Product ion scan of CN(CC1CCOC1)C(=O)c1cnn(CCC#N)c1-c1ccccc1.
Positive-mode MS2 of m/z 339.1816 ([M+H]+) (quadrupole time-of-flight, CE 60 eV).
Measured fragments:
77.039|9
89.039|5
115.054|8
116.050|33
128.050|7
129.057|11
130.029|11
142.053|4
143.061|8
144.045|41
155.061|9
171.056|100
183.056|16
224.082|8
Ion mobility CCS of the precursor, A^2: 180.0
